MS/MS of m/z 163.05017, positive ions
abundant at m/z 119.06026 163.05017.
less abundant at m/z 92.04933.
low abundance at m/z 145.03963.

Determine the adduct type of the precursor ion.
[M+H]+
Molecular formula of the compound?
C8H6N2O2
What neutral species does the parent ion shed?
CO2 (carbon dioxide) to 119.06026
Compound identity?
1H-indazole-5-carboxylic Acid
Compound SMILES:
c1c(C(=O)O)ccc2[nH]ncc12
Instrument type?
Orbitrap ID-X
Energy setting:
20% (normalized)
